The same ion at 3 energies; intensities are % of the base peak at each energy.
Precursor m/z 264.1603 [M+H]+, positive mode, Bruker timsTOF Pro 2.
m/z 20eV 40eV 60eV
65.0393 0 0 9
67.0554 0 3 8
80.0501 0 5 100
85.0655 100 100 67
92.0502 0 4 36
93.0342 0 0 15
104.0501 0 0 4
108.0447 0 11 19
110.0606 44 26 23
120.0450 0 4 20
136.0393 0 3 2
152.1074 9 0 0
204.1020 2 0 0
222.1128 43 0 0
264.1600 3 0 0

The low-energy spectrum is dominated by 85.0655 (C5H9O+), the high-energy spectrum by 80.0501 (C5H6N+).
Question: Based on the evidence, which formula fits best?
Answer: C15H21NO3
Question: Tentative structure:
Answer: CC(C)Oc1ccccc1NC(=O)C1OCCC1C
